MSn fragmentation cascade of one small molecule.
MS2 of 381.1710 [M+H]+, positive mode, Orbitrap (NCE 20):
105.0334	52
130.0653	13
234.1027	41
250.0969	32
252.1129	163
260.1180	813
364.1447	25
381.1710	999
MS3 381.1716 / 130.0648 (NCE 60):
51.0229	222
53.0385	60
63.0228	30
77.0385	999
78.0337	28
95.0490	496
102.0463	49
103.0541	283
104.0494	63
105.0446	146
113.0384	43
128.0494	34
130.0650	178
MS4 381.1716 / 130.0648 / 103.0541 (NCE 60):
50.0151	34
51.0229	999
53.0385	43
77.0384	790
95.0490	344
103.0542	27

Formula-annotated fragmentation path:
C24H21N4O+, minus C15H13N3O gives C9H8N+, minus CHN gives C8H7+
formula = C24H20N4O
smiles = O=C(NC(Cc1c[nH]c2ccccc12)c1nc2ccccc2[nH]1)c1ccccc1
